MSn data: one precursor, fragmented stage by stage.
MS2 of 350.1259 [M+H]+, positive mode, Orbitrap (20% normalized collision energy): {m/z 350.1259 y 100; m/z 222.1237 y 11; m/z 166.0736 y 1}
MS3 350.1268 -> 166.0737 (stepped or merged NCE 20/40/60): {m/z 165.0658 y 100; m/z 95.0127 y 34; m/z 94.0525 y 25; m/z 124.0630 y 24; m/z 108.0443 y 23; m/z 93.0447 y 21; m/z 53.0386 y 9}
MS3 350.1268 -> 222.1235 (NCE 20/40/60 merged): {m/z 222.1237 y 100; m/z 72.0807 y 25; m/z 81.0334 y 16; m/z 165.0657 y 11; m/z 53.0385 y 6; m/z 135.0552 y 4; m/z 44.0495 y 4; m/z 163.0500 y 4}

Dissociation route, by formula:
C17H21ClN3O3+ -(C6H5ClO)-> C11H16N3O2+
Question: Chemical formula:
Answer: C17H20ClN3O3
Question: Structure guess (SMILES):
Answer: Cc1nnc(C23COCC2CN(CCOc2ccc(Cl)cc2)C3)o1
